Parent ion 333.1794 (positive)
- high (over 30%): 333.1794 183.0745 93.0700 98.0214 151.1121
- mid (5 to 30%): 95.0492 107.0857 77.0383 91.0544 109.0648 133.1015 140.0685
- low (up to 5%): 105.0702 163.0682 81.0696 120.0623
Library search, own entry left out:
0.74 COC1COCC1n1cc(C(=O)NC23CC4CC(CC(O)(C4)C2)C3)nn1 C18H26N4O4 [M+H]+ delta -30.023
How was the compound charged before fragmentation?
[M+H]+
Neutral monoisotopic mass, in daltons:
332.1712
Which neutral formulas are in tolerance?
C9H23F3N8S (+0.8 ppm), C16H23F3N2O2 (+2.9 ppm), C13H24N4O6 (+7.6 ppm); 36 CHNOPSFCl formulas within 10 ppm
What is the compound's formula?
C16H23F3N2O2
For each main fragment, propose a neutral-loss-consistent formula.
183.0745 C6H10F3N2O+; 151.1121 C10H15O+; 107.0857 C8H11+; 98.0214 C2H3F3N+; 95.0492 C6H7O+; 93.0700 C7H9+; 91.0544 C7H7+; 77.0383 C6H5+
Report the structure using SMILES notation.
O=C(NC(C1CC1)C(F)(F)F)NC12CC3CC(CC(O)(C3)C1)C2
Instrument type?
Bruker timsTOF Pro 2
Energy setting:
20/40/60 eV combined
CCS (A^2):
174.2
